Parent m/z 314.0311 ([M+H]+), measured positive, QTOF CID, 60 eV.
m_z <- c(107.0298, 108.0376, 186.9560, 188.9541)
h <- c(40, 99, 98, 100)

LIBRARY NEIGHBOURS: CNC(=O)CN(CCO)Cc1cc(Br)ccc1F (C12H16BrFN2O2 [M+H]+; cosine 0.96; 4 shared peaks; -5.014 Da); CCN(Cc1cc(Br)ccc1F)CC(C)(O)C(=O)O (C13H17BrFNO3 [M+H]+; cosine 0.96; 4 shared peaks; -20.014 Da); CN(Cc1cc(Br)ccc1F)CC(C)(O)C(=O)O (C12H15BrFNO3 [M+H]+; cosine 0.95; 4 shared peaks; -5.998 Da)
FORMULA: C12H13BrFN3O
FRAGMENTS: 186.9560 C7H5BrF+; 108.0376 C7H5F+; 107.0298 C7H4F+
SMILES: Brc1ccc(F)cc1CN(C)Cc1nnc(C)o1
